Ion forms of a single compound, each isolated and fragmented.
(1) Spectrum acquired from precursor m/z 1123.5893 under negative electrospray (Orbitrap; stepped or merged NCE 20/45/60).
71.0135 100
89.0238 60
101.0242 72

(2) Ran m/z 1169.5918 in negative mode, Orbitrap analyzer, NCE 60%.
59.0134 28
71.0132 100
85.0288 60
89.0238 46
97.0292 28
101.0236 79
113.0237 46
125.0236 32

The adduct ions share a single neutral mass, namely 1124.5966 from 1123.5893 as [M-H]-; 1124.5936 from 1169.5918 as [M+HCOO]-.
1. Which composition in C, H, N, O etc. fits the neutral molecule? C54H92O24
2. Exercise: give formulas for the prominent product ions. from the [M+HCOO]- precursor, 113.0237 C5H5O3-, 101.0236 C4H5O3-, 89.0238 C3H5O3-, 85.0288 C4H5O2-, 71.0132 C3H3O2-
3. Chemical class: Lipids and lipid-like molecules > Steroids and steroid derivatives
4. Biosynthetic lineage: Terpenoids > Triterpenoids
5. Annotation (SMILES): CC(CCC(OC1OC(COC2OC(CO)C(O)C(O)C2O)C(O)C(O)C1OC1OC(CO)C(O)C(O)C1O)C(C)(C)O)C1CCC2(C)C3CC=C4C(CCC(OC5OC(CO)C(O)C(O)C5O)C4(C)C)C3(C)C(O)CC12C
6. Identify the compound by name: Siamenoside I
7. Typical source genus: Siraitia
